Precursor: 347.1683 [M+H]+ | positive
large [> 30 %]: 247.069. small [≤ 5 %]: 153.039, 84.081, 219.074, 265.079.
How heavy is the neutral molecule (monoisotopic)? 346.1605. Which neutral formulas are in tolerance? C18H20F2N4O (+1.5 ppm), C14H25F3O6 (+2.0 ppm), C14H28F2O5S (-4.4 ppm); 59 CHNOPSFCl formulas within 10 ppm. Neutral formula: C18H20F2N4O. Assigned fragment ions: 247.069 C13H9F2N2O+. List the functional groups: amide, primary amine, benzene ring, piperidine, pyrazole, aryl fluoride. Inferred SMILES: NC1CCN(C(=O)c2nn(-c3ccc(F)c(F)c3)c3c2CCC3)CC1. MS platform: Bruker timsTOF Pro 2. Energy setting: 40 eV. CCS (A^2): 182.3.
